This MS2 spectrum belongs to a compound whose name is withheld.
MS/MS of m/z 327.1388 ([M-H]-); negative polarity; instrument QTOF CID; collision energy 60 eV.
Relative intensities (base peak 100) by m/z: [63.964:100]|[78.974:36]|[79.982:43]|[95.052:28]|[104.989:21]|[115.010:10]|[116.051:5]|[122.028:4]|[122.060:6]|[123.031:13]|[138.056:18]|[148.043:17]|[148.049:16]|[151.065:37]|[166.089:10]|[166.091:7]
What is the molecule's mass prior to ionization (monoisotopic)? 328.1457. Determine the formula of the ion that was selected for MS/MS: C15H23N2O4S-. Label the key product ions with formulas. 151.065 C8H9NO2-, 79.982 H2NO2S-, 63.964 O2S-. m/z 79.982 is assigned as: H2NO2S-. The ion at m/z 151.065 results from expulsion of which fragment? C7H14NO2S. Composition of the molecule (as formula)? C15H24N2O4S. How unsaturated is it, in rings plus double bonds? 5. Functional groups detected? amide; sulfonamide; piperidine; furan. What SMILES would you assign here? CCCS(=O)(=O)NC1CCN(C(=O)c2ccoc2CC)CC1. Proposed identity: N-[1-(2-ethylfuran-3-carbonyl)piperidin-4-yl]propane-1-sulfonamide.
